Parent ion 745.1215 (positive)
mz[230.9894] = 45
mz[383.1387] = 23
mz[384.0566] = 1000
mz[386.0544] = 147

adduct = [2M+Na]+
neutral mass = 361.0667
formula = C15H15N5O2S2
instrument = Bruker timsTOF Pro 2
collision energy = stepped 20/40/60 eV
ccs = 256.2
